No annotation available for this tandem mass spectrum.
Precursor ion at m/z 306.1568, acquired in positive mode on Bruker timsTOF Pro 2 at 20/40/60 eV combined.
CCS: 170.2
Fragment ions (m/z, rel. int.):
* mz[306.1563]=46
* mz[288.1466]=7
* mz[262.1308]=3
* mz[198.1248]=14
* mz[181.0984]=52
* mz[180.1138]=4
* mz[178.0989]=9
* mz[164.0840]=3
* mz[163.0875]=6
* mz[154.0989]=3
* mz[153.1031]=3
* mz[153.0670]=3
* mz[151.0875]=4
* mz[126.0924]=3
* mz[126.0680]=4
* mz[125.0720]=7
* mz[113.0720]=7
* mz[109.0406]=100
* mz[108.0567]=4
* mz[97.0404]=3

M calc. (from [M+H]+): 306.1568 - 1.0073 = 305.1495 Da
With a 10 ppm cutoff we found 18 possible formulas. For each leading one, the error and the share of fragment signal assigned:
C11H20FN5O4 -1.3 ppm, 100%
C14H19N5O3 +2.4 ppm, 100%
C12H24N3O4P -3.0 ppm, 100%
Candidate C14H19N5O3 preferred (+2.4 ppm, RDBE 8); candidates such as C11H20FN5O4 achieve the same coverage only with more heteroatom kinds.
MS2 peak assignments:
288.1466 C14H18N5O2+, loss of water (H2O)
198.1248 C9H16N3O2+, loss of C5H4N2O
181.0984 C9H13N2O2+, loss of C5H7N3O
180.1138 C9H14N3O+, loss of C5H6N2O2
178.0989 C9H12N3O+, loss of C5H8N2O2
163.0875 C9H11N2O+, loss of C5H9N3O2
125.0720 C6H9N2O+, loss of C8H11N3O2
113.0720 C5H9N2O+, loss of C9H11N3O2
109.0406 C5H5N2O+, loss of C9H15N3O2
Candidate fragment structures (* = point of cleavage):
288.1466 *CC(NC(=O)c1n[nH]cc1C)C(C*)Oc1cnn(CC)c1
198.1248 *NC1COCC1Oc1cnn(CC)c1
181.0984 *C1COCC1Oc1cnn(CC)c1
125.0720 *C(*)Oc1cnn(CC)c1
The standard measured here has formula C14H19N5O3 and structure CCn1cc(OC2COCC2NC(=O)c2n[nH]cc2C)cn1.
